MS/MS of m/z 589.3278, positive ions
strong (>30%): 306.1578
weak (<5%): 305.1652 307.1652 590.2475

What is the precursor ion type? [2M+Na]+. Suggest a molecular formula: C17H21N3O. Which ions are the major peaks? 306.1578 C17H21N3NaO+. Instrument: Bruker timsTOF Pro 2. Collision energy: stepped 20/40/60 eV. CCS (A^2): 238.4.
